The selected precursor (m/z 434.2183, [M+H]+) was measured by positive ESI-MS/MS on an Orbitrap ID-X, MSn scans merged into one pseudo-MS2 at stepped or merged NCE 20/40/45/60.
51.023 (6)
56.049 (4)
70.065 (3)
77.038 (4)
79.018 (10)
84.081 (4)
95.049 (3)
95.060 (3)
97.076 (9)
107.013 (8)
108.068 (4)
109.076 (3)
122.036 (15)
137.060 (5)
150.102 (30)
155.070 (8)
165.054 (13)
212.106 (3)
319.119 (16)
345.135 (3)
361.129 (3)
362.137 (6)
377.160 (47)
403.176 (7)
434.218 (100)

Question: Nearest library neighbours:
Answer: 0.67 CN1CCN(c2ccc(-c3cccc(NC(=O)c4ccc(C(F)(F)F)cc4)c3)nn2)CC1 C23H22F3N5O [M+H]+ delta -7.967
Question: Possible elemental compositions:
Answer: C24H27N5O3 (-0.8 ppm), C14H33F2N7O2S2 (+1.2 ppm), C17H38ClFN3O2PS (+3.5 ppm), C22H32N3O4P (-4.7 ppm), C22H26F3N5O (+4.8 ppm); 54 CHNOPSFCl formulas within 5 ppm
Question: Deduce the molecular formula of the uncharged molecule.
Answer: C24H27N5O3
Question: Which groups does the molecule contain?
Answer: amide, methoxy, tertiary amine, benzene ring, piperazine
Question: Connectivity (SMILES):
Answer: COc1cc(OC)cc(C(=O)Nc2ccc(-c3ccc(N4CCN(C)CC4)nn3)cc2)c1
